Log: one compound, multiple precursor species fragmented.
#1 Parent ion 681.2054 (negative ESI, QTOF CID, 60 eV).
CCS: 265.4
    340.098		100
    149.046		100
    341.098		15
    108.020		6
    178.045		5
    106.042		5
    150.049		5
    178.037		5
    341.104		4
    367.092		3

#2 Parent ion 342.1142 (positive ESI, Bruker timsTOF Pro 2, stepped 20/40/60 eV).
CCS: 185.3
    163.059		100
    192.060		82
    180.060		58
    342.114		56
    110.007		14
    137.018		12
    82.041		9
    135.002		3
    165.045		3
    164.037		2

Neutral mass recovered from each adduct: 341.1063 from 681.2054 as [2M-H]-; 341.1069 from 342.1142 as [M+H]+.
- Top-ranked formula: C15H15N7OS
- MS2 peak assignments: from the [2M-H]- precursor, 340.098 C15H14N7OS-; 178.045 C8H8N3S-
- Elucidated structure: CCc1nc(NCCc2nnc3c(=O)[nH]ccn23)c2ccsc2n1
- Name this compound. 3-[2-({2-ethylthieno[2,3-d]pyrimidin-4-yl}amino)ethyl]-7H,8H-[1,2,4]triazolo[4,3-a]pyrazin-8-one
